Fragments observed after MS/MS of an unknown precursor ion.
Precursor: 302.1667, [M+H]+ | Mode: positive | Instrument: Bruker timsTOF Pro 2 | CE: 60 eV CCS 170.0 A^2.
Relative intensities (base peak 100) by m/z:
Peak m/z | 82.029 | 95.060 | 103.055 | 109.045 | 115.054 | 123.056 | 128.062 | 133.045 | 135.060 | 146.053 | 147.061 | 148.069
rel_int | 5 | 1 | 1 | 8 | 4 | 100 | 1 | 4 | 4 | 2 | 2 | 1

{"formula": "C17H20FN3O", "smiles": "Cc1nn(C)cc1C(=O)N1C(C)Cc2cc(F)ccc2C1C", "name": "2-(1,3-dimethyl-1H-pyrazole-4-carbonyl)-6-fluoro-1,3-dimethyl-1,2,3,4-tetrahydroisoquinoline"}
